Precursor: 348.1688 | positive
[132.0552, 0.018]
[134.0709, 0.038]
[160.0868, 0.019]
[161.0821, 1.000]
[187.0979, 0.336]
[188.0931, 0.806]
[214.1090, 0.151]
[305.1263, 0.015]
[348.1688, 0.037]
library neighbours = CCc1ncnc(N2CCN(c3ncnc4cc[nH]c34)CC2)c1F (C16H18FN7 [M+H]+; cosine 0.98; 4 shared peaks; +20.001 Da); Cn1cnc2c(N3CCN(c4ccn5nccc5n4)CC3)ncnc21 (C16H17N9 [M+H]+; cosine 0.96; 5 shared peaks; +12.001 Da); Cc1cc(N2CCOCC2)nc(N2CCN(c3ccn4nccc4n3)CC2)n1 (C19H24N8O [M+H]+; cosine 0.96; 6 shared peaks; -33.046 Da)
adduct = [M+H]+
formula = C17H17N9
fragments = 188.0931 C9H10N5+, 187.0979 C10H11N4+, 161.0821 C8H9N4+
smiles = c1cnn(-c2cc(N3CCN(c4nccn5nccc45)CC3)ncn2)c1
instrument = Orbitrap ID-X
collision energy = 45% (normalized)
